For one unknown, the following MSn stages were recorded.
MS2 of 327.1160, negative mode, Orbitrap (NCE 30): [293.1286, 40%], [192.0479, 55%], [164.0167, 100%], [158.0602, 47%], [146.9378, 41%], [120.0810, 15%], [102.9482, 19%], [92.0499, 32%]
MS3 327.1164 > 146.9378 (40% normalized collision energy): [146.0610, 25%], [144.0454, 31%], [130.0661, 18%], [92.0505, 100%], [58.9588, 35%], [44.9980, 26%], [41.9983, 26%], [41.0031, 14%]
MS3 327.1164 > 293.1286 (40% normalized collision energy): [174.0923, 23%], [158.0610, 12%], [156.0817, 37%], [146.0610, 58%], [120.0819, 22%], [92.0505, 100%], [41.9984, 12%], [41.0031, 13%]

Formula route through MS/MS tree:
C18H19N2O2S- -(H2S)-> C18H17N2O2-
Adduct: [M-H]-
Formula: C18H20N2O2S
Smiles: Cc1ccc(NC(=O)CSCC(=O)Nc2ccccc2)c(C)c1
